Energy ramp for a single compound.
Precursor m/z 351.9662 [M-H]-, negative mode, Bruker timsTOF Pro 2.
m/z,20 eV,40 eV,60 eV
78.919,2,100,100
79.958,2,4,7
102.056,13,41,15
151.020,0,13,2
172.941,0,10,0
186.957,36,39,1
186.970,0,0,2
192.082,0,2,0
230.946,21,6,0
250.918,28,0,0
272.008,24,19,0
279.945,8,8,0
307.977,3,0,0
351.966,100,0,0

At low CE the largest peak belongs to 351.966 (C11H12BrFNO4S-); by high CE, 78.919 (Br-) is largest.
{"fragments": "250.918 C7H5BrFO2S-, 186.957 C7H5BrF-, 102.056 C4H8NO2-, 78.919 Br-", "formula": "C11H13BrFNO4S", "smiles": "CC(C(=O)O)N(C)S(=O)(=O)Cc1ccc(Br)c(F)c1", "name": "2-[N-methyl(4-bromo-3-fluorophenyl)methanesulfonamido]propanoic acid"}
